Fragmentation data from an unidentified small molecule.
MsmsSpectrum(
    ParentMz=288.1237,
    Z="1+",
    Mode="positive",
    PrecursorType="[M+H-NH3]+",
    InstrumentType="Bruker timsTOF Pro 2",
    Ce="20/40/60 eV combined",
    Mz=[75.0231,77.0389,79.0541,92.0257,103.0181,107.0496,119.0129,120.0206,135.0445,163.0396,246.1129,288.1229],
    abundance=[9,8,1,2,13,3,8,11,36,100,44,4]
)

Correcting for [M+H-NH3]+, the parent compound comes out at 288.1237 + 16.0193 = 304.1430 Da.
Considering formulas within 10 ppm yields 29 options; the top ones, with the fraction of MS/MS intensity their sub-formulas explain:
C9H20N8O2S -0.1 ppm, 100%
C16H20N2O4 +2.2 ppm, 100%
C10H21N6O3P +5.6 ppm, 100%
C9H17FN8O3 +7.3 ppm, 100%
Candidate C16H20N2O4 preferred (+2.2 ppm, RDBE 8); candidates such as C9H20N8O2S achieve the same coverage only with more heteroatom kinds.
Observed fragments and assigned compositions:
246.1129 C14H16NO3+, loss of C2H2O
163.0396 C9H7O3+, loss of C7H11NO
135.0445 C8H7O2+, loss of C8H11NO2
120.0206 C7H4O2+, loss of C9H14NO2
119.0129 C7H3O2+, loss of C9H15NO2
103.0181 C7H3O+, loss of C9H15NO3
77.0389 C6H5+, loss of C10H13NO4; phenyl
75.0231 C6H3+, loss of C10H15NO4
Substructure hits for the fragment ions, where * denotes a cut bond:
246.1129 *C1CCCCN1C(=O)c1cccc(C(=O)OC)c1
163.0396 *C(=O)c1cccc(C(=O)OC)c1
135.0445 *c1cccc(C(=O)OC)c1
120.0206 *OC(=O)c1cccc(*)c1
Output: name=methyl 3-[2-(carbamoylmethyl)piperidine-1-carbonyl]benzoate; formula=C16H20N2O4; smiles=COC(=O)c1cccc(C(=O)N2CCCCC2CC(N)=O)c1
